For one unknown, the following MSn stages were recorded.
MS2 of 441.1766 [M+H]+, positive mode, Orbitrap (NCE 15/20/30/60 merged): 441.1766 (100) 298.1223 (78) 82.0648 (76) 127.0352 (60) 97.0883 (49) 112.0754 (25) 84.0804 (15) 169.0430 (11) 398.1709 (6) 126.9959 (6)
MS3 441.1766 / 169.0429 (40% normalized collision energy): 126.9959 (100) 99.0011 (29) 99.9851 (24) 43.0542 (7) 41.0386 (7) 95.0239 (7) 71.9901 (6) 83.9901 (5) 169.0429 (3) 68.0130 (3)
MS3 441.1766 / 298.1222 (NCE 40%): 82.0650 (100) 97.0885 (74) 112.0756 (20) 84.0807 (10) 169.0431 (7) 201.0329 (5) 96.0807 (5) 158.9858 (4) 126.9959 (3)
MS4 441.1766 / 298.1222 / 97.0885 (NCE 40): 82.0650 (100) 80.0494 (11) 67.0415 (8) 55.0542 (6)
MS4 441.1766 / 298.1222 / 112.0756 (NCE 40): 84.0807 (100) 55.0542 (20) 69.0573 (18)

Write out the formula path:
C20H27F2N4O3S+, minus C7H7F2N gives C13H20N3O3S+, minus C7H9N2O3S gives C6H11N+
{"formula": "C20H26F2N4O3S", "smiles": "N(Cc1ccc(F)cc1F)C(=O)c1cn(CCC)nc1S(=O)(=O)N1CCC(C)CC1", "name": "N-[(2,4-DIFLUOROPHENYL)METHYL]-3-[(4-METHYLPIPERIDIN-1-YL)SULFONYL]-1-PROPYL-1H-PYRAZOLE-4-CARBOXAMIDE"}
